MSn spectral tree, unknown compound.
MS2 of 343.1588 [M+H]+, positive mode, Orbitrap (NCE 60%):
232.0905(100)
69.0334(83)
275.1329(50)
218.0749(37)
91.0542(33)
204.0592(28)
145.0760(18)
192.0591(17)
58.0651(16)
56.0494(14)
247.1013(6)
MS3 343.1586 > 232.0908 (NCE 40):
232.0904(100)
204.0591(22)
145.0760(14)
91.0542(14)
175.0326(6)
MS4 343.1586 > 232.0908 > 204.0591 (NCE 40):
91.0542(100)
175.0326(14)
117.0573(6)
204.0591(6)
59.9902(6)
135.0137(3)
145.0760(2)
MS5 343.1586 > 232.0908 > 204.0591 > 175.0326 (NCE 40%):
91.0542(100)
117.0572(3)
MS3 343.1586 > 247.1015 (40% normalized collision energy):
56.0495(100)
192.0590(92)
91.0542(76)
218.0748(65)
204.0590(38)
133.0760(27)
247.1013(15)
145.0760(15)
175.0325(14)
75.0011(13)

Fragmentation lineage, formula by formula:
C18H23N4OS+ -(C6H9NO)-> C12H14N3S+ -(C2H4)-> C10H10N3S+ -(CH3N)-> C9H7N2S+
C18H23N4OS+ -(C6H8O)-> C12H15N4S+
Identify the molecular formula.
C18H22N4OS
Deduced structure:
O=C(C1CC1)N1CCCN(c2nnc(Cc3ccccc3)s2)CC1
